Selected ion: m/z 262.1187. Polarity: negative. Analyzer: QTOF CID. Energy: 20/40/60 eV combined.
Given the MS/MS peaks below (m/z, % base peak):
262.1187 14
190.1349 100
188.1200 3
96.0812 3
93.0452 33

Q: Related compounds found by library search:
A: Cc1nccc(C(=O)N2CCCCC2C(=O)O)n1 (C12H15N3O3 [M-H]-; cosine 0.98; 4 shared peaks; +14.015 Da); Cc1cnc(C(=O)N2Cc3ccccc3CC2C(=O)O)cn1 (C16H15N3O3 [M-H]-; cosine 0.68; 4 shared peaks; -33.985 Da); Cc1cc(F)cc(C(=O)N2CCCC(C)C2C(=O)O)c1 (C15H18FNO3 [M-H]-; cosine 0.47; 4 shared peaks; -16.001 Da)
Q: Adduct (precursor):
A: [M-H]-
Q: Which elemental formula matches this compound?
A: C13H17N3O3
Q: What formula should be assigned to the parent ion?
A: C13H16N3O3-
Q: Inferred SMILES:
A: Cc1nccc(C(=O)N2CCCCCC2C(=O)O)n1
